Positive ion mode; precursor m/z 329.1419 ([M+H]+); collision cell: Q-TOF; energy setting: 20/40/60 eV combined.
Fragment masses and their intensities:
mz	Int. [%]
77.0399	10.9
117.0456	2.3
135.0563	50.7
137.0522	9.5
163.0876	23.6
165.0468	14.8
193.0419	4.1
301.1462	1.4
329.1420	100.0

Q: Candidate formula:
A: C17H17FN4O2
Q: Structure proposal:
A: CCn1nc(C2CC2)cc1C(=O)N1CC(=O)Nc2c(F)cccc21
